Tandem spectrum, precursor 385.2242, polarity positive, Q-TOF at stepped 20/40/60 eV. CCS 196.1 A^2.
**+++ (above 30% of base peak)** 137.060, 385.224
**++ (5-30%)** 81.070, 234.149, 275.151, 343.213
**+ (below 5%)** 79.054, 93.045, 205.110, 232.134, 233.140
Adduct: [M+H]+
Formula: C21H28N4O3
Smiles: CCc1oc(C(=O)N2CCCC(N(Cc3cncnc3)C(C)=O)CC2)cc1C
